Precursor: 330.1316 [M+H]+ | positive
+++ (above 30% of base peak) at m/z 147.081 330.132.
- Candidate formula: C16H18F3NO3
- Compound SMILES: O=C(O)C1CN(CCc2ccc3c(c2)CCO3)CC1C(F)(F)F
- MS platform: Bruker timsTOF Pro 2
- Collision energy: 20 eV
- CCS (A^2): 168.4
